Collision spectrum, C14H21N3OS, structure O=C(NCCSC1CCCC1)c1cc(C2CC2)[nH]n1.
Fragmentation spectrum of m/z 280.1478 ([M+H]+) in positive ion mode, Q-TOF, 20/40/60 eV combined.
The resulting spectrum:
strong (>30%): 129.0736 134.0716 135.0557 178.0980
medium (5-30%): 61.0109 69.0702 77.0389 106.0403 212.0855 280.1474
weak (<5%): 79.0550 194.0748
Ion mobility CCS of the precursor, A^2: 170.7
